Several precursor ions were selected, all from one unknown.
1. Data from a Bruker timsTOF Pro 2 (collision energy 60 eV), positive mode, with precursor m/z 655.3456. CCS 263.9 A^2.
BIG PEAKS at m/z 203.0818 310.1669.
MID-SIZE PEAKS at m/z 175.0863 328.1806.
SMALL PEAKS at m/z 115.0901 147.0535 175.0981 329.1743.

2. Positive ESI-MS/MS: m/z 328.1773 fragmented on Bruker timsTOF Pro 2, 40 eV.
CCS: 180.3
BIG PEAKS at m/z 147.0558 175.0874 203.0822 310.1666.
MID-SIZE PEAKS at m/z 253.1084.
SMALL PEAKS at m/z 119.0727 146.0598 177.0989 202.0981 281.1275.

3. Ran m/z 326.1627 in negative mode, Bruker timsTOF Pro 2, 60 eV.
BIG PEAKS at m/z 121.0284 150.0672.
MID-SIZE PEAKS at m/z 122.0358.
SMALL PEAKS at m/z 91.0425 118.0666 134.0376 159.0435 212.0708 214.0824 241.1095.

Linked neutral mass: 327.1692 from 655.3456 as [2M+H]+, 327.1700 from 328.1773 as [M+H]+, 327.1700 from 326.1627 as [M-H]-
Q: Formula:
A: C17H21N5O2
Q: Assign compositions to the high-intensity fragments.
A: from the [2M+H]+ precursor, 310.1669 C17H20N5O+, 203.0818 C11H11N2O2+, 175.0863 C10H11N2O+
Q: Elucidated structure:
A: CCCc1cc(NC(=O)c2cccc(N3CCCNC3=O)c2)n[nH]1
